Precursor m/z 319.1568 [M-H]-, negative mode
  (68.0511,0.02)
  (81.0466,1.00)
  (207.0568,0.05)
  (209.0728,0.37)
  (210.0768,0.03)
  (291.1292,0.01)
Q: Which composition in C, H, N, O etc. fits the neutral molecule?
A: C19H20N4O
Q: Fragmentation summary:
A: 209.0728 C13H9N2O-; 207.0568 C13H7N2O-; 81.0466 C4H5N2-
Q: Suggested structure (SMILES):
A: CCn1nc(C)cc1C(=O)Nc1ccc(Cc2ccncc2)cc1
Q: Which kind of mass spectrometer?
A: Bruker timsTOF Pro 2
Q: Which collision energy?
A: 40 eV
Q: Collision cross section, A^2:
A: 189.2
